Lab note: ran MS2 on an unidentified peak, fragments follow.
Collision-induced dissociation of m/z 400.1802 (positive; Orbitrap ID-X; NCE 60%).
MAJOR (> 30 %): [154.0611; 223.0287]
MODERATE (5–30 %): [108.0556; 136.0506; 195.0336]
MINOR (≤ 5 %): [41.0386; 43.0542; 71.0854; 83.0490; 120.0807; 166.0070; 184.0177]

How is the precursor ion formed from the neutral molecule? [M+H]+. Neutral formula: C20H25N5O2S. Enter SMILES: CC(C)CCn1c(SCC(=O)N(C)c2ccccc2)nc2cn(C)nc2c1=O.
